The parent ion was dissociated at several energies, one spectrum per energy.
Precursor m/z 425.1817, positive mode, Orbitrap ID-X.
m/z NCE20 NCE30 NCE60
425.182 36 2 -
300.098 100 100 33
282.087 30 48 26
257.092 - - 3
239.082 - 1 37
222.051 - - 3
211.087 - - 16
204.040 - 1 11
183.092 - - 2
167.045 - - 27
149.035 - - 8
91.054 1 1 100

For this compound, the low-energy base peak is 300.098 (C15H14N3O4+) and the high-energy base peak is 91.054 (C7H7+).
{"adduct": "[M+H]+", "fragments": "300.098 C15H14N3O4+, 282.087 C15H12N3O3+, 239.082 C14H11N2O2+, 204.040 C9H6N3O3+, 91.054 C7H7+", "formula": "C22H24N4O5", "smiles": "COC(=O)C1CCN(C(=O)c2cn(C)c3c(=O)n(Cc4ccccc4)c(=O)[nH]c23)CC1"}
